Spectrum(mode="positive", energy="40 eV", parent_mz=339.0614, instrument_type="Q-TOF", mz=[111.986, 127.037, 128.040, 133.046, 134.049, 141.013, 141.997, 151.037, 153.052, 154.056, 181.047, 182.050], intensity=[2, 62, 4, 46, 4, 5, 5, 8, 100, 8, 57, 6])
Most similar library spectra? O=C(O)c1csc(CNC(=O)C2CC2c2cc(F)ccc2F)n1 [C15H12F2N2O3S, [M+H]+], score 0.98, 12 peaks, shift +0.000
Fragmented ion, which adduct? [M+H]+
Neutral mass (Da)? 338.0537
Which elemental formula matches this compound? C15H12F2N2O3S
What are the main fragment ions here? 181.047 C10H7F2O+, 153.052 C9H7F2+, 151.037 C9H5F2+, 127.037 C7H5F2+
Precursor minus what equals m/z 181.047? C5H6N2O2S
Please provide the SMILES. O=C(O)c1csc(CNC(=O)C2CC2c2c(F)cccc2F)n1
